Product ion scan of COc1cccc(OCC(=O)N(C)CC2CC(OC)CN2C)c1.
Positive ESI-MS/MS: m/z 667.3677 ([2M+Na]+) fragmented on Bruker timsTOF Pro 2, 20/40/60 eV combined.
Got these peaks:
| ProductMz | Abund |
| :--- | :--- |
| 199.1450 | 30 |
| 221.1270 | 72 |
| 345.1793 | 999 |
CCS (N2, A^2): 234.1
